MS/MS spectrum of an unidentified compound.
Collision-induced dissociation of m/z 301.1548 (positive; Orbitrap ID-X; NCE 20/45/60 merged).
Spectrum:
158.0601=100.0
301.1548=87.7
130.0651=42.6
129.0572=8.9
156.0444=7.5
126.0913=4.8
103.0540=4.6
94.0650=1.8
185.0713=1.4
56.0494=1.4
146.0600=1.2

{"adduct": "[M+H]+", "neutral_mass": "300.1474", "precursor_ion": "C17H21N2O3+", "fragments": "158.0601 C10H8NO+; 156.0444 C10H6NO+; 130.0651 C9H8N+; 129.0572 C9H7N+; 126.0913 C7H12NO+", "formula": "C17H20N2O3", "smiles": "COCC1(O)CCN(C(=O)c2cccc3cnccc23)CC1"}
